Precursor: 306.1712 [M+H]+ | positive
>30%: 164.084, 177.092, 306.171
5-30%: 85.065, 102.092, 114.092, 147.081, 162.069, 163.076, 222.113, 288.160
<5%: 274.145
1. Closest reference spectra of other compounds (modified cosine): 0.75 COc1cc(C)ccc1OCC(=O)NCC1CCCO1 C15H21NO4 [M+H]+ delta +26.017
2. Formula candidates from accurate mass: C10H20F5N5 (+0.1 ppm), C17H23NO4 (+4.0 ppm), C15H25F2NOS (+4.7 ppm), C11H24N5O3P (+7.4 ppm), C10H20FN7O3 (+9.0 ppm); 19 CHNOPSFCl formulas within 10 ppm
3. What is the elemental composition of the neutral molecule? C17H23NO4
4. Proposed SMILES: c1(OCC(=O)NCC2CCCO2)ccc(C=CC)cc1OC
5. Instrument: Bruker timsTOF Pro 2
6. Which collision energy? 20 eV
7. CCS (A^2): 175.2
